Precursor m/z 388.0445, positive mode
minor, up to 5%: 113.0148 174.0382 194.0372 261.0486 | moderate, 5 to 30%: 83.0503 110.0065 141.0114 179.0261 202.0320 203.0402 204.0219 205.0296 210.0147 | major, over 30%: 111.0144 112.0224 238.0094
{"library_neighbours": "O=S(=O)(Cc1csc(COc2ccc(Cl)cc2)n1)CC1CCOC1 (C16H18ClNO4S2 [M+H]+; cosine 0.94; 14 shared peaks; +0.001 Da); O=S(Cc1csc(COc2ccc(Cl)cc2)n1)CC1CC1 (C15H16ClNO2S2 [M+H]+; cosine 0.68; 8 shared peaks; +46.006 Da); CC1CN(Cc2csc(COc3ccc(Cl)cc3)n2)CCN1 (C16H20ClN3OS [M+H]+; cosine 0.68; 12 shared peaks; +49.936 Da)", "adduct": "[M+H]+", "formula": "C16H18ClNO4S2", "smiles": "O=S(=O)(Cc1csc(COc2ccc(Cl)cc2)n1)C1CCOCC1", "instrument": "Bruker timsTOF Pro 2", "collision_energy": "40 eV", "ccs": "190.7"}
